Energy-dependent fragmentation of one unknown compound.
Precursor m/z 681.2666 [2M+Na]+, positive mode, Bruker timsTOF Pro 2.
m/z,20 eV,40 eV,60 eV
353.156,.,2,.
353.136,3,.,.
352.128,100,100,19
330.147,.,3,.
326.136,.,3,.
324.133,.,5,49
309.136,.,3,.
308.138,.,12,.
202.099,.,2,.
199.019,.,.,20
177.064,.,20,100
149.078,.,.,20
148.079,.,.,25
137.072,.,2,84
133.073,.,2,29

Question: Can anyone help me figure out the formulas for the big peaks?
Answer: 352.128 C17H19N3NaO4+, 324.133 C16H19N3NaO3+, 308.138 C16H19N3NaO2+, 137.072 C7H9N2O+, 133.073 C6H10N2Na+
Question: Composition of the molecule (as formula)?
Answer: C17H19N3O4
Question: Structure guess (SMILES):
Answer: Cc1nn(C)c(C)c1C(=O)N1CCOc2ccccc2C1C(=O)O
Question: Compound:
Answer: 4-(1,3,5-trimethyl-1H-pyrazole-4-carbonyl)-2,3,4,5-tetrahydro-1,4-benzoxazepine-5-carboxylic acid
